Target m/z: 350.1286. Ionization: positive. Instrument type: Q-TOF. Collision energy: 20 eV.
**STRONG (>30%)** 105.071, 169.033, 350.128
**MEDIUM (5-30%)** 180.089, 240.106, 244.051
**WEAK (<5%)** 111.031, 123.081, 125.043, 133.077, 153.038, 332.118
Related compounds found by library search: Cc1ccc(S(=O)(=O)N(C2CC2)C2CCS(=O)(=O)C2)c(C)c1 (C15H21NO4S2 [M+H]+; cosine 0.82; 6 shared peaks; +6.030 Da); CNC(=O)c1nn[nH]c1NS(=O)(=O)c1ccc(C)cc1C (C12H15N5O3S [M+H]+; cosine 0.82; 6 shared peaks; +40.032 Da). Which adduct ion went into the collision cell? [M+H]+. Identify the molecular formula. C15H19N5O3S. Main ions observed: 180.089 C7H10N5O+, 169.033 C8H9O2S+, 105.071 C8H9+. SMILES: Cc1ccc(S(=O)(=O)Nc2[nH]nnc2C(=O)N2CCCC2)c(C)c1.
